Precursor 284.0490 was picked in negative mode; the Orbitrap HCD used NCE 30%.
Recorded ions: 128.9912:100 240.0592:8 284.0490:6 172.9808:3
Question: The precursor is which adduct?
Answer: [M-H]-
Question: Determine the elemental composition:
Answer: C13H13ClFNO3
Question: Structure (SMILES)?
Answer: CC1(C(=O)O)CCN(C(=O)c2ccc(Cl)cc2F)C1
